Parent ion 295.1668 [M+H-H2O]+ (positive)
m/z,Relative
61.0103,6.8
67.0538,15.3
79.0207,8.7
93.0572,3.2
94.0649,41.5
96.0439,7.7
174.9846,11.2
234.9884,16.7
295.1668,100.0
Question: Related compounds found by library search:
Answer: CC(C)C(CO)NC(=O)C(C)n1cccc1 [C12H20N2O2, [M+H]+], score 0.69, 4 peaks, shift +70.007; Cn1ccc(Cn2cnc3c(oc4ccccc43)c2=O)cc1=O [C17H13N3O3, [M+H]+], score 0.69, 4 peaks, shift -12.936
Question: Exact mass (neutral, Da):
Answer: 312.1699
Question: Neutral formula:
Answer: C16H20N6O
Question: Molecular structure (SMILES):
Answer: C(Cn1cccc1)NC(=O)c1cc(-c2c(C)nn(C)c2C)n[nH]1
Question: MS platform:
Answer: Orbitrap ID-X, MSn scans merged into one pseudo-MS2
Question: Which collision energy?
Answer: stepped or merged NCE 20/40/60
